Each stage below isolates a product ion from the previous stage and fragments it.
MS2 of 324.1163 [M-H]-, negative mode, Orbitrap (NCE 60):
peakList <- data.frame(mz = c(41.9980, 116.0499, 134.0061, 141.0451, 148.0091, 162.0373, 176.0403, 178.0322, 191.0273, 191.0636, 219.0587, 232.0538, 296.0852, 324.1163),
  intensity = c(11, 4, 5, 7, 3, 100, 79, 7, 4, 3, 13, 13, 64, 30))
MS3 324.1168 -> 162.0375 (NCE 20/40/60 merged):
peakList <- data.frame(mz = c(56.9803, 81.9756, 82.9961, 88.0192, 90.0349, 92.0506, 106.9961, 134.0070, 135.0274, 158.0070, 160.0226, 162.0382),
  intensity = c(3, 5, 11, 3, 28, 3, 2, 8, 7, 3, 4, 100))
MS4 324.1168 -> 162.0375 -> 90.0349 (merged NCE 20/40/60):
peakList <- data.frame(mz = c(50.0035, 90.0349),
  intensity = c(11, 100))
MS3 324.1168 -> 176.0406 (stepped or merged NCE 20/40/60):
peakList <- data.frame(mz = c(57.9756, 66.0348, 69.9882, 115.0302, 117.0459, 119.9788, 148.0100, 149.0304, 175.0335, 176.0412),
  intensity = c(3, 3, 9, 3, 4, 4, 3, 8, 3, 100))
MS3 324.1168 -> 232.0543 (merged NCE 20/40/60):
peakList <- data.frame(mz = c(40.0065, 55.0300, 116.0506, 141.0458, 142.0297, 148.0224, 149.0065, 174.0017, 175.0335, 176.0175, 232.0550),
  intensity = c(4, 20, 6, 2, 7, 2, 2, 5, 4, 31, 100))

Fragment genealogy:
C18H18N3OS- -(C9H10NO)-> C9H8N2S-
C18H18N3OS- -(C7H8)-> C11H10N3OS-
1. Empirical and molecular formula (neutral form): C18H19N3OS
2. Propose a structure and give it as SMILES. c1ccccc1CNc1nc2sc3c(c2c(=O)n1C)CCCC3
